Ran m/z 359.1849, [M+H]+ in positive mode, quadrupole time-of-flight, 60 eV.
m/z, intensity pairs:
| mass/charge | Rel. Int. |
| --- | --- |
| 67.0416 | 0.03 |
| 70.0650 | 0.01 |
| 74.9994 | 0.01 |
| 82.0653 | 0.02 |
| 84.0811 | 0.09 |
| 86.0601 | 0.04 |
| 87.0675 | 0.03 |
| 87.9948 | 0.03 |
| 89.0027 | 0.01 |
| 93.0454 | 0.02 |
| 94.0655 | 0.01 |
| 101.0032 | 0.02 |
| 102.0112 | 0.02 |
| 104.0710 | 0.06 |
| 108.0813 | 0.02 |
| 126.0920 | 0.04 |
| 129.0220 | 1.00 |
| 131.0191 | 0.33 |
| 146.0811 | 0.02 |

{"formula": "C16H27ClN4O3", "smiles": "CN(C)C(=O)COCC1CN(Cc2c(Cl)cnn2C)CC(C)(C)O1", "name": "2-({4-[(4-chloro-1-methyl-1H-pyrazol-5-yl)methyl]-6,6-dimethylmorpholin-2-yl}methoxy)-N,N-dimethylacetamide"}
